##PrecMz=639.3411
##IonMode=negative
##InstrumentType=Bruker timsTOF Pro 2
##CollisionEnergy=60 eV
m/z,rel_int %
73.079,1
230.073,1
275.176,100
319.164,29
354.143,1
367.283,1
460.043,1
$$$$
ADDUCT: [2M-H]-
FORMULA: C17H24N2O4
FRAGMENTS: 275.176 C16H23N2O2-
RDBE: 7
SMILES: COC1CCC(N(C)C(=O)NCc2ccc(C(=O)O)cc2)CC1
